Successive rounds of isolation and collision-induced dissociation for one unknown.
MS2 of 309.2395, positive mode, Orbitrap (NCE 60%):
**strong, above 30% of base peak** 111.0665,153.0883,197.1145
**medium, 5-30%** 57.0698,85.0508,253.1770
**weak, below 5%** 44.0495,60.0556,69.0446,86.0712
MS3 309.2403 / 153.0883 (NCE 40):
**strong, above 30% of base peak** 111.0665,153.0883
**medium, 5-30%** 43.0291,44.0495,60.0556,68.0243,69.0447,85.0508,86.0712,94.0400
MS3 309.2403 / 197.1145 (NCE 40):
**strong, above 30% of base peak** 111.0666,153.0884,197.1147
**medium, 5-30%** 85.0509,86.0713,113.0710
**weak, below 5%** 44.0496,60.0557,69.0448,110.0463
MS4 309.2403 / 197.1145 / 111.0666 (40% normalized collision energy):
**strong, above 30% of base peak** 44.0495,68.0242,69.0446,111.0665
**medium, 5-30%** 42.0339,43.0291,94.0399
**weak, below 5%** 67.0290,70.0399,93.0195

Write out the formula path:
C15H29N6O+, minus C8H16 gives C7H13N6O+
adduct: [M+H]+
formula: C15H28N6O
smiles: C(C)(C)(C)Nc1nc(NC(C)CC)nc(N2CCOCC2)n1
